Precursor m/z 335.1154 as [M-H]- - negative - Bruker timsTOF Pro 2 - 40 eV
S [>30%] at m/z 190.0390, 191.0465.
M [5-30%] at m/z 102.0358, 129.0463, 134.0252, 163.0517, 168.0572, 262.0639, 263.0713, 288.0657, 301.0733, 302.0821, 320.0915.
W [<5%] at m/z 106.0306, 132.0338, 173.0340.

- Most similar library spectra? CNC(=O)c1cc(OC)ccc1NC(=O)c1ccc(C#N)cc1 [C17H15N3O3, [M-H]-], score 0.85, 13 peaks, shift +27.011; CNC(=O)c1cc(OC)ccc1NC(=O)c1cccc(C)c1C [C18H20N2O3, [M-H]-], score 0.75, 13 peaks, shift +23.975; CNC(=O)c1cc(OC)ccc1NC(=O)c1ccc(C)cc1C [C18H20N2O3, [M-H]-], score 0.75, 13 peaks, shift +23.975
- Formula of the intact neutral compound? C18H16N4O3
- Proposed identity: N-[4-methoxy-2-(methylcarbamoyl)phenyl]quinoxaline-2-carboxamide
- SMILES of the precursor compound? CNC(=O)c1cc(OC)ccc1NC(=O)c1cnc2ccccc2n1
